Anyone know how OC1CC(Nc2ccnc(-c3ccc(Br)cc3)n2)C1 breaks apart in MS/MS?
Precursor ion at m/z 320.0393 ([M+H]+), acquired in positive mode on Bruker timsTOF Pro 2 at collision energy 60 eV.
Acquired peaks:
strong (>30%): 181.9604 69.0449 95.0610 232.9698 [C10H6BrN2+]
medium (5-30%): 249.0020
